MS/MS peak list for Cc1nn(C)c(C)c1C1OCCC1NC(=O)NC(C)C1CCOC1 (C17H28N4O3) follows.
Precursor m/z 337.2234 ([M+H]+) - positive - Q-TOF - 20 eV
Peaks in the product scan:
196.1450(100) [C10H18N3O+]
227.1396(53) [C11H19N2O3+]
337.2240(33) [C17H29N4O3+]
222.1248(6) [C11H16N3O2+]
178.1351(4) [C10H16N3+]
111.0926(4) [C6H11N2+]
86.0605(3) [C4H8NO+]
166.1349(2) [C9H16N3+]
